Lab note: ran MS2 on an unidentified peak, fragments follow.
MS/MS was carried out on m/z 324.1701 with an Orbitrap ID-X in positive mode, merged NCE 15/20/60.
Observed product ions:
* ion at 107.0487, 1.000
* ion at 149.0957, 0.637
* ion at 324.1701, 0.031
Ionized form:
[M+H]+
Best-fit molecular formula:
C19H21N3O2
Identify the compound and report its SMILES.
Cc1ccn2cc(C(=O)NCc3ccc(OC(C)C)cc3)nc2c1
State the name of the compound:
7-METHYL-N-{[4-(PROPAN-2-YLOXY)PHENYL]METHYL}IMIDAZO[1,2-A]PYRIDINE-2-CARBOXAMIDE
